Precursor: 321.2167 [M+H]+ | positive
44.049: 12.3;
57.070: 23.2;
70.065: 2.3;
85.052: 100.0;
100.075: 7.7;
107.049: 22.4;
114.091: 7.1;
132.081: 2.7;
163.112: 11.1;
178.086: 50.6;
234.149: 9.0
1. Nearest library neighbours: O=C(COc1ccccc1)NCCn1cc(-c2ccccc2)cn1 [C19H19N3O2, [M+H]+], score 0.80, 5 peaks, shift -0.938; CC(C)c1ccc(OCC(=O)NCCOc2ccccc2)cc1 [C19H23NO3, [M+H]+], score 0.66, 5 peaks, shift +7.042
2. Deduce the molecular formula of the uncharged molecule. C18H28N2O3
3. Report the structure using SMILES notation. CC(C)(C)c1ccc(OCC(=O)NCCN2CCOCC2)cc1
4. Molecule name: 2-(4-tert-butylphenoxy)-N-[2-(4-morpholinyl)ethyl]acetamide
5. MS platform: Orbitrap ID-X
6. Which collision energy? NCE 60
